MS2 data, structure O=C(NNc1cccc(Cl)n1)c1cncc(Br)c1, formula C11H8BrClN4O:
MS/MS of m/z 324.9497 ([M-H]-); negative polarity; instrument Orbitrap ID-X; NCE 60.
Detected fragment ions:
+++ (over 30%): 91.030	78.918 | ++ (5 to 30%): 167.996	139.990	132.020	111.995	50.003	41.998
